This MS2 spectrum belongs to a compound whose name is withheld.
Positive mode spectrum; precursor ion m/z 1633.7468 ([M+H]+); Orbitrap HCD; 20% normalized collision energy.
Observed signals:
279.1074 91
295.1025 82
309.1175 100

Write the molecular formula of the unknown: C74H120O39
Putative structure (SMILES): CC1OC(OC2C(OC(=O)C34CCC(C)(C)CC3C3=CCC5C6(C)CCC(OC7OC(COC8OCC(O)C(O)C8OC8OCC(O)C(O)C8O)C(O)C(O)C7O)C(C)(C)C6CCC5(C)C3(C)CC4O)OC(CO)C(O)C2O)C(OC2OC(CO)C(O)C(O)C2O)C(O)C1OC1OCC(O)C(OC2OCC(O)C(O)C2O)C1O
Which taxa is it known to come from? Gleditsia sinensis
